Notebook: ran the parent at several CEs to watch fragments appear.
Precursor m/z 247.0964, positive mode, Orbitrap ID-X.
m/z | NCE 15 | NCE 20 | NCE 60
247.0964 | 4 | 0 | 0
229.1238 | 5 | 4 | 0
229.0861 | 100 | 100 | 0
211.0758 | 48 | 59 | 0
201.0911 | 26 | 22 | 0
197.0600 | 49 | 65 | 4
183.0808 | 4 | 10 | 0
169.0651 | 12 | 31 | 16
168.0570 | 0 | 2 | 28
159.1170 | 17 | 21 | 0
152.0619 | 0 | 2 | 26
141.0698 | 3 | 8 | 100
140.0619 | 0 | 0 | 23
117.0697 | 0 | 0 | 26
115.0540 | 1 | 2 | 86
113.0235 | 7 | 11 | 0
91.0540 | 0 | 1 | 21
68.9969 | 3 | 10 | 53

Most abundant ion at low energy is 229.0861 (C14H13O3+); at high energy it is 141.0698 (C11H9+).
1. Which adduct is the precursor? [M+H]+
2. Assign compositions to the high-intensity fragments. 229.0861 C14H13O3+, 211.0758 C14H11O2+, 201.0911 C13H13O2+, 197.0600 C13H9O2+, 169.0651 C12H9O+, 168.0570 C12H8O+, 159.1170 C12H15+, 152.0619 C12H8+
3. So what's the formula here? C14H14O4
4. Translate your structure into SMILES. COC1=CC(=O)OC(C=Cc2ccccc2)C1O
5. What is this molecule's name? (2S,3S)-3-hydroxy-4-methoxy-2-[(E)-2-phenylethenyl]-2,3-dihydropyran-6-one
